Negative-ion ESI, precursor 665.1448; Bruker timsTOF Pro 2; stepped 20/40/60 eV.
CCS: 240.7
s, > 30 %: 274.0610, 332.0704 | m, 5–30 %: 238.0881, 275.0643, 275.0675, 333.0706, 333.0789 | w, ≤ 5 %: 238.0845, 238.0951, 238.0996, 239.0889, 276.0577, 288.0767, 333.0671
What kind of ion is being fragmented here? [2M-H]-
Computed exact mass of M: 333.0768
Formula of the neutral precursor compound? C17H16ClNO4
Which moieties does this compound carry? carboxylic acid, amide, benzene ring, aryl chloride
Deduced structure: Cc1cc(Cl)c(C(=O)Nc2cccc(OCC(=O)O)c2)cc1C
